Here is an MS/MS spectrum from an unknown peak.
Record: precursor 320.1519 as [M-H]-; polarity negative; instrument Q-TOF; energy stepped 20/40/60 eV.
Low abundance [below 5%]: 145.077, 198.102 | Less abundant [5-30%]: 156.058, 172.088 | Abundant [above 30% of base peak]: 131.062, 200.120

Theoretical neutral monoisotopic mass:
321.1590
Q: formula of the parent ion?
C18H18N5O-
Assign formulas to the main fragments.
200.120 C12H14N3-, 172.088 C10H10N3-, 156.058 C9H6N3-, 145.077 C9H9N2-, 131.062 C8H7N2-
Calculated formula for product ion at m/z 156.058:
C9H6N3-
Formula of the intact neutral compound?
C18H19N5O
2D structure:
Cc1ccc2[nH]c(C3CCCN3C(=O)Nc3ccncc3)nc2c1
